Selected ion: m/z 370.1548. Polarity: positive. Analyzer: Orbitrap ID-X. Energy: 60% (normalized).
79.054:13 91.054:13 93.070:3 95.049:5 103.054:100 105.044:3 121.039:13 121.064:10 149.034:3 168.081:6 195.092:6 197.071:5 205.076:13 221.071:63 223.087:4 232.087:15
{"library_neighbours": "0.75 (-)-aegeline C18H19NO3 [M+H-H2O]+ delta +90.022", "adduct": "[M+H]+", "neutral_mass": "369.1477", "formula": "C23H19N3O2", "groups": "benzene ring, pyridine", "smiles": "c1ccc(C2COC(c3cccc(C4=NC(c5ccccc5)CO4)n3)=N2)cc1"}
